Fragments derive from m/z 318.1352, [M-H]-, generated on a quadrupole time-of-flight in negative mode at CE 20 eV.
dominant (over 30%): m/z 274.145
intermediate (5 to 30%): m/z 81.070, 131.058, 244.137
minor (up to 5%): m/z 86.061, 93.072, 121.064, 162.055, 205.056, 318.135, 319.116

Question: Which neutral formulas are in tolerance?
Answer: C13H17F4N5 (+1.5 ppm), C17H21NO5 (+1.6 ppm), C17H22ClN3O (-8.3 ppm), C13H17N7O3 (+10.0 ppm); 37 CHNOPSFCl formulas within 10 ppm
Question: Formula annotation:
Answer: C17H21NO5
Question: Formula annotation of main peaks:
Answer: 274.145 C16H20NO3-, 244.137 C15H18NO2-, 81.070 C6H9-
Question: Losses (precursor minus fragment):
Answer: CO2 (carbon dioxide) to 274.145
Question: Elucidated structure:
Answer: COc1cc(CNC(=O)C2CC23CCOCC3)ccc1C(=O)O
